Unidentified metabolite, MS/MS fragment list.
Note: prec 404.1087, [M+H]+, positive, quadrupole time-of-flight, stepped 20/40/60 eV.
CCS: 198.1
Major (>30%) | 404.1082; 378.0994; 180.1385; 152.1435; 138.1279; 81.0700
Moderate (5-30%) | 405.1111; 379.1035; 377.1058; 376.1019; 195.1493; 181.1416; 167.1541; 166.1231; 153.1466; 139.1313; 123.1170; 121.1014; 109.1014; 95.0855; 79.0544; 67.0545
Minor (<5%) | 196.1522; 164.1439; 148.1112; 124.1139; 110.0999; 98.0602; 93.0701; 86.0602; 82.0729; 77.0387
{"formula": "C18H22BrN5O", "groups": "amide, benzene ring, piperidine, aryl bromide", "smiles": "c1(-c2ccc(Br)cc2)nnn(CC(=O)N2CCC3CCCCC3C2)n1"}
